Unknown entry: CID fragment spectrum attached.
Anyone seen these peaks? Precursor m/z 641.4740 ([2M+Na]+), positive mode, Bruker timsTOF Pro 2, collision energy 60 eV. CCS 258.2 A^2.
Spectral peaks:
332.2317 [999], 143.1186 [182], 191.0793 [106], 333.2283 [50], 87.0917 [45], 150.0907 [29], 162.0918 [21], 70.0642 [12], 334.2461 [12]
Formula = C17H31N3O2
Smiles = O=C(NC(C)CC1CCCCC1)NC1CCN(C(=O)CC)C1
